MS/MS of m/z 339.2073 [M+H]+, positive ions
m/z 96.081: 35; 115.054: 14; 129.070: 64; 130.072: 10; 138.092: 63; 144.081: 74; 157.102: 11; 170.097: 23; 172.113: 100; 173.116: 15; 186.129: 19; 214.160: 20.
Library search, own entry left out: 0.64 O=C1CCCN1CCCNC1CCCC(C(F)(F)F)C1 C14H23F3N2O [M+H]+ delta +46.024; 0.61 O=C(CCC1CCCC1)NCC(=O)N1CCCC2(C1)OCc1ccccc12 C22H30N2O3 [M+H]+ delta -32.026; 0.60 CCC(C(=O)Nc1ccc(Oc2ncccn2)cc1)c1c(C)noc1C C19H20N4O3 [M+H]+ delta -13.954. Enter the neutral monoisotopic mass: 338.1994. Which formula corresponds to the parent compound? C21H26N2O2. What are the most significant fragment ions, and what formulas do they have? 214.160 C15H20N+, 186.129 C13H16N+, 172.113 C12H14N+, 170.097 C12H12N+, 144.081 C10H10N+, 138.092 C8H12NO+, 129.070 C10H9+, 96.081 C6H10N+. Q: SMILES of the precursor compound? Cc1noc(C)c1C(C)(C)C(=O)N1Cc2ccccc2C2(CCC2)C1. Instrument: Bruker timsTOF Pro 2. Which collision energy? 40 eV. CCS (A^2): 178.0.
